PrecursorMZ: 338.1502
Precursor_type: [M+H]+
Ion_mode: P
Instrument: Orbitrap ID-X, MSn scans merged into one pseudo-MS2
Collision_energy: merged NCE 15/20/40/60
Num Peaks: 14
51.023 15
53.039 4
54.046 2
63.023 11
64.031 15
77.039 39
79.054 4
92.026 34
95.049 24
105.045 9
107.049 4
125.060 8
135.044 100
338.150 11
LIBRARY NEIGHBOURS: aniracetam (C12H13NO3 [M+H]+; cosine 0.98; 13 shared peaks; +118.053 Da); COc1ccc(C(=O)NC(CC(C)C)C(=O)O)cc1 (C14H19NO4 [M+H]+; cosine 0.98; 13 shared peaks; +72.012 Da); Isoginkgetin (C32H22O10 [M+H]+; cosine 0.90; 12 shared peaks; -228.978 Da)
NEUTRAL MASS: 337.1426
FORMULA: C19H19N3O3
FRAGMENTS: 135.044 C8H7O2+, 92.026 C6H4O+, 77.039 C6H5+
SMILES: COc1ccc(C(=O)Nc2nnc(Cc3ccc(C)cc3C)o2)cc1
